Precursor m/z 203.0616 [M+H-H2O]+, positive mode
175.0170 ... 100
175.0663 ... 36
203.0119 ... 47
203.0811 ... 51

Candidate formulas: C11H9FN2O2 (+0.4 ppm), C12H13O2P (-1.9 ppm), C13H13ClO (-2.7 ppm), C6H12F4N2S (-3.8 ppm); 7 CHNOPSFCl formulas within 5 ppm. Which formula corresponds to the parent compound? C11H9FN2O2. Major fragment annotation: 175.0663 C10H8FN2+. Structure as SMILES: Cc1nc2cc(F)cc(C(=O)O)c2nc1C. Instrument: Orbitrap ID-X. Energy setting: NCE 20.
